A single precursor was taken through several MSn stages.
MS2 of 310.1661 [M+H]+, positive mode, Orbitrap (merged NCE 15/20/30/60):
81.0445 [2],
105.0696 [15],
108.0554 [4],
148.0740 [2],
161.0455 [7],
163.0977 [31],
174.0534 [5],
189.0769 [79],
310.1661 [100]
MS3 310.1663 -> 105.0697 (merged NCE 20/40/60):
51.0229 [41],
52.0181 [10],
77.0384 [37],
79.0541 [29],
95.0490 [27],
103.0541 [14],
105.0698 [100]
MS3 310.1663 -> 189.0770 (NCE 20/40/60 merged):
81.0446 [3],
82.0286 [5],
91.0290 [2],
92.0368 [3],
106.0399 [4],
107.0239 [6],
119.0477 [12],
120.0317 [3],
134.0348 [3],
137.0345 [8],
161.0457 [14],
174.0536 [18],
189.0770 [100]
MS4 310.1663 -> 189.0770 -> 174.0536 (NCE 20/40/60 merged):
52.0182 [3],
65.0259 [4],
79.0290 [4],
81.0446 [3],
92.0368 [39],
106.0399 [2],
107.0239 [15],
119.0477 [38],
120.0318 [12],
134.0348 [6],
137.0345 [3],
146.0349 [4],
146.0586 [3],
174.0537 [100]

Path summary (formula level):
C17H20N5O+ -(C9H11N5O)-> C8H9+
C17H20N5O+ -(C8H11N)-> C9H9N4O+ -(CH3)-> C8H6N4O+
Predicted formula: C17H19N5O. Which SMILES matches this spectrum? CCc1nc2c(NC(=O)NCCc3ccccc3)cccn2n1. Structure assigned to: 3-{2-ETHYL-[1,2,4]TRIAZOLO[1,5-A]PYRIDIN-8-YL}-1-(2-PHENYLETHYL)UREA.
